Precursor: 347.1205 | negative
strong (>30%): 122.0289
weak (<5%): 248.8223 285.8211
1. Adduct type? [M+Cl]-
2. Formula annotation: C15H24N2O3S
3. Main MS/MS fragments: 122.0289 C3H8NO2S-
4. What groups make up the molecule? amide, sulfonamide, benzene ring
5. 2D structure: CC(C)NS(=O)(=O)Cc1ccccc1CNC(=O)C(C)C
6. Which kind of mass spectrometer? Bruker timsTOF Pro 2
7. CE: 40 eV
8. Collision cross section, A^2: 178.5
